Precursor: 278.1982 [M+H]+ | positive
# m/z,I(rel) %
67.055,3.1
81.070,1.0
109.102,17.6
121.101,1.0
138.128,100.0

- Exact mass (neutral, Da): 277.1903
- Provide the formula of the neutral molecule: C14H23N5O
- Which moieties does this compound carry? amide; secondary amine; piperidine
- Please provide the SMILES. Cn1cc(CNC(=O)C2NCCC3CCCCC32)nn1
- Name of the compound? N-[(1-methyl-1H-1,2,3-triazol-4-yl)methyl]-decahydroisoquinoline-1-carboxamide
- Which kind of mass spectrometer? Bruker timsTOF Pro 2
- CE: 40 eV
- CCS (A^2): 165.1
